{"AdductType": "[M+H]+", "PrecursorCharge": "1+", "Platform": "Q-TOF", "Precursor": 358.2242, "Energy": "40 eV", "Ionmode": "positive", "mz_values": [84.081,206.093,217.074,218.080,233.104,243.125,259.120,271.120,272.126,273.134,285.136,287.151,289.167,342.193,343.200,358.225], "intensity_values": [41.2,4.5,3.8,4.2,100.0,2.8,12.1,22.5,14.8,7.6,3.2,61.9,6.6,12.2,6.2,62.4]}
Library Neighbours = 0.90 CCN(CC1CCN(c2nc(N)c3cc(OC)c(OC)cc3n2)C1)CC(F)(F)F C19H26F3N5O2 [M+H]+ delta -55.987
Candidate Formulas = C19H27N5O2 (+1.3 ppm), C17H32N3O3P (-3.4 ppm), C16H33F2NO3S (+5.6 ppm); 29 CHNOPSFCl formulas within 10 ppm
Formula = C19H27N5O2
Smiles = COc1cc2nc(N3CCC(CN4CCCC4)C3)nc(N)c2cc1OC
Name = 6,7-dimethoxy-2-{3-[(pyrrolidin-1-yl)methyl]pyrrolidin-1-yl}quinazolin-4-amine
